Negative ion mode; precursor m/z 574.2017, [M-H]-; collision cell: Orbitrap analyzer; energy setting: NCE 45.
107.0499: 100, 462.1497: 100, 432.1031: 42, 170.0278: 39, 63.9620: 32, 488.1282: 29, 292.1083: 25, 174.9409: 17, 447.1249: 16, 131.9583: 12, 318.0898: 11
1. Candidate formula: C31H33N3O6S
2. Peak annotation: 462.1497 C25H24N3O4S-; 170.0278 C7H8NO2S-; 107.0499 C7H7O-
3. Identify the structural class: Benzene and substituted derivatives / Benzenesulfonamides
4. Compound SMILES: COc1cc(C(=O)NS(=O)(=O)c2ccccc2C)ccc1Cc1cn(C)c2ccc(NC(=O)OC3CCCC3)cc12
5. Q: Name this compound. zafirlukast
